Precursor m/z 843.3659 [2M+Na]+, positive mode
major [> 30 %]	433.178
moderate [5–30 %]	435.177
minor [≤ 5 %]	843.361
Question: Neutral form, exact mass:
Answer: 410.1875
Question: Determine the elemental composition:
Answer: C20H30N2O5S
Question: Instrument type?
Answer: Bruker timsTOF Pro 2
Question: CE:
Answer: 20 eV
Question: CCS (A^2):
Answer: 283.6
